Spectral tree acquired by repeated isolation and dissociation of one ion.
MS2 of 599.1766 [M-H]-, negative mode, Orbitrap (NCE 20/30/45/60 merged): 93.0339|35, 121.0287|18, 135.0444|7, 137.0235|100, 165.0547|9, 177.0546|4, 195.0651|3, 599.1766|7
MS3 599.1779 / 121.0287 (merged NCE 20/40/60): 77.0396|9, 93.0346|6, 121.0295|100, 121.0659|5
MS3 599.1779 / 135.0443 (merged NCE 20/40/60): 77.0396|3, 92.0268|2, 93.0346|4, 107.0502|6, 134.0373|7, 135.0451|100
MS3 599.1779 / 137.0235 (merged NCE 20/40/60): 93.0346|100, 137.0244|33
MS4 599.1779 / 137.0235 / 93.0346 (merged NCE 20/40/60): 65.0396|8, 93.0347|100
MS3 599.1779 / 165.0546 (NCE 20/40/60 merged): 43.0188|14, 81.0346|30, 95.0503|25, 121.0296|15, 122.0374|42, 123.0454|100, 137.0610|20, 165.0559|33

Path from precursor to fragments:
C30H31O13-, minus C23H26O11 gives C7H5O2-
C30H31O13-, minus C22H24O11 gives C8H7O2-
C30H31O13-, minus C23H26O10 gives C7H5O3-, minus CO2 gives C6H5O-
C30H31O13-, minus C21H22O10 gives C9H9O3-
FORMULA: C30H32O13
NP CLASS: Terpenoids > Monoterpenoids
NAME: Benzoyloxypaeoniflorin
SMILES: OC1C(COC(=O)c2ccccc2)OC(OC23CC4C5(O)CC2(C)OC(O5)C43COC(=O)c2ccc(O)cc2)C(O)C1O
REPORTED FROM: Paeonia suffruticosa, Paeonia delavayi
